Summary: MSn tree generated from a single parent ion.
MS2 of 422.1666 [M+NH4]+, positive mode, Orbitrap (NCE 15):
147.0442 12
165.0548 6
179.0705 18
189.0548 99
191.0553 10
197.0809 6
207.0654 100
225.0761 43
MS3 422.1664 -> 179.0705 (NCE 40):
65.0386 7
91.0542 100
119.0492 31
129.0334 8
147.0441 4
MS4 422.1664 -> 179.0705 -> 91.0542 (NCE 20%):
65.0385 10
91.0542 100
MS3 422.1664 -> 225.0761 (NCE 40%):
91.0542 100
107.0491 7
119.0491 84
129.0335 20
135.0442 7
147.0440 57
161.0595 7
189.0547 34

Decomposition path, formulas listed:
C17H28NO11+ -(C7H17NO8)-> C10H11O3+ -(C3H4O3)-> C7H7+
C17H28NO11+ -(C6H15NO6)-> C11H13O5+
Which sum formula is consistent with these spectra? C17H24O11
So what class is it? Prenol lipids / Terpene glycosides
Natural-product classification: Terpenoids / Monoterpenoids / Iridoids monoterpenoids
Record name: Theviridoside
Structure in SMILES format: COC(=O)C1=COC(OC2OC(CO)C(O)C(O)C2O)C2C(CO)=CCC12O
Producer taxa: Thevetia peruviana, Recordia reitzii, Lantana camara, Cerbera manghas and others
